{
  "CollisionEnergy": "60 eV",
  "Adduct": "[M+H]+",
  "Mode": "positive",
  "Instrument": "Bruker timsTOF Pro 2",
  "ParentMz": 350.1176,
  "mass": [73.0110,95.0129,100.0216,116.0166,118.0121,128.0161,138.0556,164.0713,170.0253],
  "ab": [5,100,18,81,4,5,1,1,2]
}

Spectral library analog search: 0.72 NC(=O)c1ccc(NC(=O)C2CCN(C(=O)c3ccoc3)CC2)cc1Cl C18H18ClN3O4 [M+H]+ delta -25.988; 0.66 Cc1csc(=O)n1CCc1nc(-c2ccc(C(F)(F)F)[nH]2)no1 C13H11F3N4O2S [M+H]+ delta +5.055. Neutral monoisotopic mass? 349.1096. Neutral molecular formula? C16H19N3O4S. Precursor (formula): C16H20N3O4S+. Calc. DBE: 9. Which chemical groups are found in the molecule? amide; piperazine; furan; thiazole. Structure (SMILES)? s1cc(C)n(CCC(=O)N2CCN(C(=O)c3ccoc3)CC2)c1=O.
